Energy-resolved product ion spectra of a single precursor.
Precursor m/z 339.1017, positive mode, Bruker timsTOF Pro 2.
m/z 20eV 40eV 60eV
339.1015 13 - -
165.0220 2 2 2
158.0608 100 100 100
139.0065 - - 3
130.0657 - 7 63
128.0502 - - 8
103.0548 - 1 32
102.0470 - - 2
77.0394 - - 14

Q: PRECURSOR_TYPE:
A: [M+H]+
Q: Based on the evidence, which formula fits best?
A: C18H15ClN4O
Q: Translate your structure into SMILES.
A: Cn1cc(C(=O)NCc2cn3cc(Cl)ccc3n2)c2ccccc21
